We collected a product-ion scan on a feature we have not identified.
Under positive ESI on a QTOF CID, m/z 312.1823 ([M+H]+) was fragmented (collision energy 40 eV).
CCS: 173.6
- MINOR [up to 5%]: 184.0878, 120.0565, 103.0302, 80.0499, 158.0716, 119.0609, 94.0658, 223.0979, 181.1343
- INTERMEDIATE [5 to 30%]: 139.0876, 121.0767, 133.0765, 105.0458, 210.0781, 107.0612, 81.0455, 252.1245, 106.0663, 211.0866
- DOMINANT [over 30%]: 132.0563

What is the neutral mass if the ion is [M+H]+? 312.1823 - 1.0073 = 311.1750 Da.
At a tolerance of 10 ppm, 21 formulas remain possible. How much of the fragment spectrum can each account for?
C17H21N5O +1.3 ppm, 100%
C14H22FN5O2 -2.3 ppm, 86%
C15H26N3O2P -4.0 ppm, 86%
C14H25N5OS -9.5 ppm, 86%
Result: C17H21N5O explains the most MS/MS signal at +1.3 ppm, RDBE 10.
Fragment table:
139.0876 C7H11N2O+, loss of C10H11N3
133.0765 C8H9N2+, loss of C9H13N3O
132.0563 C7H6N3+, loss of C10H16N2O
121.0767 C7H9N2+, loss of C10H13N3O
105.0458 C6H5N2+, loss of C11H17N3O
Q: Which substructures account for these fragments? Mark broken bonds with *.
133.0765 *CC(*)c1cnn(C(C)C)c1
121.0767 *C(*)c1cnn(C(C)C)c1
105.0458 *c1ncccc1C#N
Final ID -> CC(C)n1cc(C2CN(c3ncccc3C#N)CC2CO)cn1 | C17H21N5O
